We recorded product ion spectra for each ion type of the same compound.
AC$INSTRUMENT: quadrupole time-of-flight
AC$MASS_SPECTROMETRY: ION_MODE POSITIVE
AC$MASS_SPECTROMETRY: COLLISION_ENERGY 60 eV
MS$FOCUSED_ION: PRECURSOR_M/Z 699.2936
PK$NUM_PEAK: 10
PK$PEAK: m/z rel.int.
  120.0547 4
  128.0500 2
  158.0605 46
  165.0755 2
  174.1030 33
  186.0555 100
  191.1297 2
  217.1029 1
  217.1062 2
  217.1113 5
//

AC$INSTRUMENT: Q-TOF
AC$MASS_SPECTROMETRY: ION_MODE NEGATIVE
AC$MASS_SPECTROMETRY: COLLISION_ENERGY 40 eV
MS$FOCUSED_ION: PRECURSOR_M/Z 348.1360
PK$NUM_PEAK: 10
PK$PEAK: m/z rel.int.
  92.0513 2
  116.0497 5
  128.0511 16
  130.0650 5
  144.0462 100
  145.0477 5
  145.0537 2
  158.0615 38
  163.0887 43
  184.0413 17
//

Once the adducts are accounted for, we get 349.1432 from 699.2936 as [2M+H]+; 349.1433 from 348.1360 as [M-H]-.
Which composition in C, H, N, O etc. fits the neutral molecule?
C20H19N3O3
Annotate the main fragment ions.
from the [2M+H]+ precursor, 186.0555 C11H8NO2+; 158.0605 C10H8NO+
Proposed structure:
c1cc(=O)n(CC(=O)Nc2cccc(C(=O)N(C)C)c2)c2ccccc12
